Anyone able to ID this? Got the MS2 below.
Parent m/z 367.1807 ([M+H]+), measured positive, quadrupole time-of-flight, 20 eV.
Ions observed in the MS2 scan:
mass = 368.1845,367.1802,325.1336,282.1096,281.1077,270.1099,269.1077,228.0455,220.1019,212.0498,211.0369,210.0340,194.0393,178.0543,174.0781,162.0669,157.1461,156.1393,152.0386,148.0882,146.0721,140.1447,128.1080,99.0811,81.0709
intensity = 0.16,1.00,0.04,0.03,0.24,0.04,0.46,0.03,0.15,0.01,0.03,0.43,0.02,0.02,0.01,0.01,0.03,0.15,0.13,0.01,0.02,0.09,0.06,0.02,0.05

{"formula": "C17H26N4O3S", "smiles": "CCCN(CC1CCCCO1)S(=O)(=O)c1cnc2c(c1)c(C)nn2C"}
